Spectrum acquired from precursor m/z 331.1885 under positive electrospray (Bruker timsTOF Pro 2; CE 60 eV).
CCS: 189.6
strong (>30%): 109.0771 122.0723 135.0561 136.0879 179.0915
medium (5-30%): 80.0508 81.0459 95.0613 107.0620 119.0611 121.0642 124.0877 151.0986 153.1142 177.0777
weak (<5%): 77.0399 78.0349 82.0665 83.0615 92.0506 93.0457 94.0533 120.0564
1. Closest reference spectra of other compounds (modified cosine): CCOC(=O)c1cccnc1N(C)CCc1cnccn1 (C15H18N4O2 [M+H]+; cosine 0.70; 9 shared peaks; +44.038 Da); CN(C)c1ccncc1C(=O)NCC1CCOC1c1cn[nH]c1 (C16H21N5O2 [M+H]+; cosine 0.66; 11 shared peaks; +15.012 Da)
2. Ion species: [M+H]+
3. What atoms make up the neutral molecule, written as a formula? C16H22N6O2
4. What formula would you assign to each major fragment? 153.1142 C7H13N4+; 136.0879 C7H10N3+; 135.0561 C7H7N2O+; 124.0877 C6H10N3+; 122.0723 C6H8N3+; 109.0771 C6H9N2+; 107.0620 C6H7N2+; 95.0613 C5H7N2+
5. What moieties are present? amide, pyrazole, pyrimidine
6. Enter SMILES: CC1Cc2c(C(=O)NCc3cnc(N(C)C)nc3)n[nH]c2C(C)O1
